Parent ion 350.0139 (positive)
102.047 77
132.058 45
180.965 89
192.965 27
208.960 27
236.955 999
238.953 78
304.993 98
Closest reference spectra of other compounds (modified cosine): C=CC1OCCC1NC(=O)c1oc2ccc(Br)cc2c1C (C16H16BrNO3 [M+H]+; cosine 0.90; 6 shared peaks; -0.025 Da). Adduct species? [M+H]+. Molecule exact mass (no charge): 349.0062. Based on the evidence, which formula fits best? C14H12BrN3O3. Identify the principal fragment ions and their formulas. 236.955 C10H6BrO2+, 180.965 C8H6Br+, 102.047 C8H6+. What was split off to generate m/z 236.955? C4H7N3O. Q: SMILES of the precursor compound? CCc1nonc1NC(=O)c1oc2ccc(Br)cc2c1C. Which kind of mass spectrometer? Bruker timsTOF Pro 2. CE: 40 eV. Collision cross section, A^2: 169.0.
